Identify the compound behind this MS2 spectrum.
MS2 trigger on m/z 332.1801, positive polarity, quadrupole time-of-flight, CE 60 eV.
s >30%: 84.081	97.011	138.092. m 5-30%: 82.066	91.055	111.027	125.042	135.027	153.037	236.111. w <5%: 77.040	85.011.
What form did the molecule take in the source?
[M+H]+
MolecularFormula:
C18H25N3OS
Which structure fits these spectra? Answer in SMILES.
s1cccc1CCCC(=O)N1CCCC1Cn1nc(C)cc1C
